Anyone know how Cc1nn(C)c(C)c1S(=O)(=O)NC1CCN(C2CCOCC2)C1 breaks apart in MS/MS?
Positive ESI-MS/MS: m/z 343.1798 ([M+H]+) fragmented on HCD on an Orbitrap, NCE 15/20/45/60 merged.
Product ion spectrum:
43.0179, 3% (C2H3O+); 55.0542, 5% (C4H7+); 56.0495, 10% (C3H6N+); 57.0698, 4% (C4H9+); 67.0541, 8% (C5H7+); 68.0494, 2% (C4H6N+); 70.0650, 6% (C4H8N+); 82.0651, 3% (C5H8N+); 85.0647, 2% (C5H9O+); 110.0964, 4% (C7H12N+); 111.0916, 12% (C6H11N2+); 125.0710, 2%; 173.0381, 18% (C6H9N2O2S+); 233.0956, 6% (C9H17N2O3S+); 343.1794, 100% (C15H27N4O3S+)
